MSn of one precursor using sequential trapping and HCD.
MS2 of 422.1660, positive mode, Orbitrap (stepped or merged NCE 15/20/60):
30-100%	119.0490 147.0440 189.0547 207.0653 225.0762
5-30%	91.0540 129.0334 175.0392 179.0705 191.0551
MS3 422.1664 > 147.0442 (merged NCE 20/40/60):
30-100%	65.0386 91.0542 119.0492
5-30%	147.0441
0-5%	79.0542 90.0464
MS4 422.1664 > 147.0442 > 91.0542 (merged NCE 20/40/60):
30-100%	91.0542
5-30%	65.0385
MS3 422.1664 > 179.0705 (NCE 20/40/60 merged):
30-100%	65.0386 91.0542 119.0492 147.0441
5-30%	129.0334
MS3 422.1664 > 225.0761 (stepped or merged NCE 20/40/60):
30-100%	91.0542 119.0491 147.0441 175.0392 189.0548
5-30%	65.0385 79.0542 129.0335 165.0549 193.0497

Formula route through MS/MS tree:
C17H28NO11+ -(C8H21NO9)-> C9H7O2+ -(C2O2)-> C7H7+
C17H28NO11+ -(C7H17NO8)-> C10H11O3+
C17H28NO11+ -(C6H15NO6)-> C11H13O5+
{"adduct": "[M+NH4]+", "formula": "C17H24O11", "name": "Theviridoside", "smiles": "C12C(CO)=CCC1(O)C(C(=O)OC)=COC2OC1OC(CO)C(O)C(O)C1O"}
